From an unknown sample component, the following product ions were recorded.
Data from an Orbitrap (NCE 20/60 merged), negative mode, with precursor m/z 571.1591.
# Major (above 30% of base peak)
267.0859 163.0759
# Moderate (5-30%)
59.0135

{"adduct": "[M+Cl]-", "formula": "C26H32O12", "smiles": "CC(=O)OC(C)C(O)(Cc1ccc(O)cc1)C(=O)OCc1ccc(OC2OC(CO)C(O)C(O)C2O)cc1"}
